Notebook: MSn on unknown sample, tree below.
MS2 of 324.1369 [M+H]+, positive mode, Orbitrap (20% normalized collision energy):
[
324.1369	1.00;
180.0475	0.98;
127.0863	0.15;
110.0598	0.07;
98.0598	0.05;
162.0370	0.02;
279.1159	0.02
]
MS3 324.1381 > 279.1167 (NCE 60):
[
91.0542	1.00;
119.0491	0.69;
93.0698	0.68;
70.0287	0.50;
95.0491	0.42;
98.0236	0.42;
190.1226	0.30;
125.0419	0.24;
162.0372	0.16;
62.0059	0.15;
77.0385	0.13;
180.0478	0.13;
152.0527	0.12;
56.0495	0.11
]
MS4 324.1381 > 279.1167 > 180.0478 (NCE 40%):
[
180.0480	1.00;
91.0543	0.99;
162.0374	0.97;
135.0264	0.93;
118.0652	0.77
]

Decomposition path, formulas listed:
C15H22N3O3S+ -(CH3NO)-> C14H19N2O2S+ -(C5H9NO)-> C9H10NOS+
1. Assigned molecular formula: C15H21N3O3S
2. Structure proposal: NC(=O)C1(O)CCN(C(=O)c2scnc2C2CCCC2)CC1
